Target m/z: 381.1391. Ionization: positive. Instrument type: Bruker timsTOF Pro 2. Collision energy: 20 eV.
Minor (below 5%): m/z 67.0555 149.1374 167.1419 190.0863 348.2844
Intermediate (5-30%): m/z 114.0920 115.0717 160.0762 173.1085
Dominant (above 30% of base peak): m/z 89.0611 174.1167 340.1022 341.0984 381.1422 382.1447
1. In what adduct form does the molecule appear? [M+H]+
2. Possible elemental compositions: C20H20N4O2S (+3.0 ppm), C17H16N8O3 (-7.1 ppm), C13H22F5N2O3P (+7.9 ppm); 132 CHNOPSFCl formulas within 10 ppm
3. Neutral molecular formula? C20H20N4O2S
4. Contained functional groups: aniline nitrogen, sulfonamide, benzene ring, pyrazole
5. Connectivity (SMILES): O=S(=O)(c1cnn(-c2ccccc2)c1)N1CCN(C2CC2)c2ccccc21
